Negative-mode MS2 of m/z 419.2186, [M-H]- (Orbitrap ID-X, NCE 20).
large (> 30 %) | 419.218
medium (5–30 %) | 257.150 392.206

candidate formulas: C13H34FN6O6P (-0.6 ppm), C22H38ClFO2S (-1.5 ppm), C18H36F3O5P (+1.5 ppm), C16H33N6O5P (+2.1 ppm), C23H28N6O2 (-3.6 ppm); 49 CHNOPSFCl formulas within 5 ppm
formula: C23H28N6O2
name: 3-(4-METHOXYPHENYL)-N-{1-[5-(4-METHYLPIPERIDIN-1-YL)PYRIMIDIN-4-YL]-1H-PYRAZOL-4-YL}PROPANAMIDE
smiles: COc1ccc(CCC(=O)Nc2cnn(-c3ncncc3N3CCC(C)CC3)c2)cc1
